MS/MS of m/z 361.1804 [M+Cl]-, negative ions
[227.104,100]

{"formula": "C19H26N4O", "rdbe": "9", "instrument": "Orbitrap ID-X", "collision_energy": "NCE 60%"}
